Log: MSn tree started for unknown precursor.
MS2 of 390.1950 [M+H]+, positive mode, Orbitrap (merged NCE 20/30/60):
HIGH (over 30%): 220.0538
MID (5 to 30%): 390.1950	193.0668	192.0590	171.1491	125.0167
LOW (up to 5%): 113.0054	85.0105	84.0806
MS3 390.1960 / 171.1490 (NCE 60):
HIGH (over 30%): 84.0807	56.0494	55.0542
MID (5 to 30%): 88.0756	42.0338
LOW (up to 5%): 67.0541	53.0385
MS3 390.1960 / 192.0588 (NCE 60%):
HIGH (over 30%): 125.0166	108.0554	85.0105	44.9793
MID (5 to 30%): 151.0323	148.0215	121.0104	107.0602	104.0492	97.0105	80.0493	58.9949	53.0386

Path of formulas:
C19H28N5O2S+, minus C10H9N3OS gives C9H19N2O+
C19H28N5O2S+, minus C10H18N2O2 gives C9H10N3S+
FORMULA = C19H27N5O2S
SMILES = N1(C(=O)Cc2sc(-c3ccn(C)n3)nc2C)CCC(N2CCOCC2)CC1
